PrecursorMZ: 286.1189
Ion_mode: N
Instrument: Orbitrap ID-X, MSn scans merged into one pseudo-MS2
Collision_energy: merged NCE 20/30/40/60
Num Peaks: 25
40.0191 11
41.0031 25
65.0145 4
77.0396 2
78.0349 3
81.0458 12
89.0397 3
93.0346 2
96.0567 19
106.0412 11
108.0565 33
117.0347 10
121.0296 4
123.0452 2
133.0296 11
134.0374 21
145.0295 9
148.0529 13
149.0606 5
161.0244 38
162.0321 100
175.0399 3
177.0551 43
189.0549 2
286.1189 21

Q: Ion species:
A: [M-H]-
Q: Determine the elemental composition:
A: C15H17N3O3
Q: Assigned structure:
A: COc1ccc2c(c1)CC(C(=O)Nc1cc(C)[nH]n1)CO2
